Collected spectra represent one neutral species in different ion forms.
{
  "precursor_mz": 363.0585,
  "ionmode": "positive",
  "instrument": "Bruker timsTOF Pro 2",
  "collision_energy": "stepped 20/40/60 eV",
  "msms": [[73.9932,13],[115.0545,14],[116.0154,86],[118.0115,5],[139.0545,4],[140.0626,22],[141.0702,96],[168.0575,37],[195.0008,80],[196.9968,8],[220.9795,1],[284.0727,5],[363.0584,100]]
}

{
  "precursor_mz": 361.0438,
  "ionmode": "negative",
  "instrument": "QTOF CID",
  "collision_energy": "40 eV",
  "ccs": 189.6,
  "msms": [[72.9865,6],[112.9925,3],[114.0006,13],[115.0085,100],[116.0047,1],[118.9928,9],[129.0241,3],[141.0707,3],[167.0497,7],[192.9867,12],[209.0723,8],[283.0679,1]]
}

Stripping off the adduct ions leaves 362.0512 from 363.0585 as [M+H]+, 362.0511 from 361.0438 as [M-H]-.
1. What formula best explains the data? C15H14N4O3S2
2. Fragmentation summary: from the [M+H]+ precursor, 284.0727 C14H12N4OS+; 195.0008 C3H7N4O2S2+; 141.0702 C11H9+; 140.0626 C11H8+; 139.0545 C11H7+
3. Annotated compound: N-(5-methanesulfonamido-1,3,4-thiadiazol-2-yl)-2-(naphthalen-2-yl)acetamide
4. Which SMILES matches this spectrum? CS(=O)(=O)Nc1nnc(NC(=O)Cc2ccc3ccccc3c2)s1
